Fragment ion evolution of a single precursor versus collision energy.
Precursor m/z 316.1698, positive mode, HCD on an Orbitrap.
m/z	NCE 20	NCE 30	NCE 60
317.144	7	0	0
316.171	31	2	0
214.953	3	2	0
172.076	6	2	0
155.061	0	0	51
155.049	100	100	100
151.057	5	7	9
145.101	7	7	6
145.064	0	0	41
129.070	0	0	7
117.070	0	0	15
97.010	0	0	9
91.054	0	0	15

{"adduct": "[M+H-H2O]+", "fragments": "155.049 C11H7O+, 145.064 C10H9O+, 117.070 C9H9+, 91.054 C7H7+", "formula": "C22H23NO2", "smiles": "CC(O)(CCc1ccccc1)CNC(=O)c1cccc2ccccc12"}
